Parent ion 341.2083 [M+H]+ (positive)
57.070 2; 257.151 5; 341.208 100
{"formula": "C18H24N6O", "fragments": "257.151 C13H17N6+", "groups": "amide, pyridine, piperazine", "smiles": "CC(C)(C)C(=O)N1CCN(c2ccc(Nc3ccccn3)nn2)CC1", "instrument": "Orbitrap ID-X", "collision_energy": "20% (normalized)"}
